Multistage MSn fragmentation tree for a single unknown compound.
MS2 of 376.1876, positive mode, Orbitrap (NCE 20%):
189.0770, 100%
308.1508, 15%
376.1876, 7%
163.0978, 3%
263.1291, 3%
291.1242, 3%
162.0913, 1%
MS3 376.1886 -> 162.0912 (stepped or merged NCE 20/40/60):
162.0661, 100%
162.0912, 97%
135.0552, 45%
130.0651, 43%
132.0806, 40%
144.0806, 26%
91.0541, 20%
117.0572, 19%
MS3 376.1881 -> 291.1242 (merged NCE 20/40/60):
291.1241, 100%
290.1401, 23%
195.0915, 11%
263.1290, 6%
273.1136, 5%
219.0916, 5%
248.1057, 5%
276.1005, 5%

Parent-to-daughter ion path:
C20H22N7O+ -(C3H7N3)-> C17H15N4O+
Adduct	[M+H]+
Formula	C20H21N7O
Smiles	Cn1cc(-c2nn(C)cc2C(=O)NCc2cccc(Cn3cccn3)c2)cn1
